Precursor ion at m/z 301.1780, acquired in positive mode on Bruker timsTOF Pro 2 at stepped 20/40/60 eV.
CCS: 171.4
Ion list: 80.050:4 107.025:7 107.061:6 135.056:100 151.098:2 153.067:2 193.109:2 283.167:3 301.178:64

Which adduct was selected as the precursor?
[M+H]+
Which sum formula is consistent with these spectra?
C15H20N6O
Which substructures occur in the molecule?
amide; aniline nitrogen; imidazole; pyrimidine
Top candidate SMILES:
N(C)(Cc1ccnc(N(C)C)n1)C(=O)c1cn2c(n1)CCC2
